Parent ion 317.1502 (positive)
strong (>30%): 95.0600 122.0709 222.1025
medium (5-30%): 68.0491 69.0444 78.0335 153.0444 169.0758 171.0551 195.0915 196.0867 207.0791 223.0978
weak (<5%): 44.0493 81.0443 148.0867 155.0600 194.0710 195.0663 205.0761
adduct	[M+H]+
neutral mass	316.1436
formula	C18H16N6
precursor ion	C18H17N6+
groups	nitrile; benzene ring; pyridine; piperazine; pyrimidine
smiles	N#Cc1cc2ccccc2nc1N1CCN(c2ccncn2)CC1
instrument	Orbitrap ID-X
collision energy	NCE 60
